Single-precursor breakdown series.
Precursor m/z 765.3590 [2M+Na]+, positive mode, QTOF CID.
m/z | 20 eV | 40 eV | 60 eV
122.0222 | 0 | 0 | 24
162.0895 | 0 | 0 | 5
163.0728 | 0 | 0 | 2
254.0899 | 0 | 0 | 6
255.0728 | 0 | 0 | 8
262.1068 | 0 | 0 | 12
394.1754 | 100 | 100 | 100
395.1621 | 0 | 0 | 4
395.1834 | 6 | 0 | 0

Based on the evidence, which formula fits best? C20H25N3O4. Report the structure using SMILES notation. C1(C(=O)O)CCCCCC1NC(=O)CCc1nc(-c2ccc(C)cc2)no1.
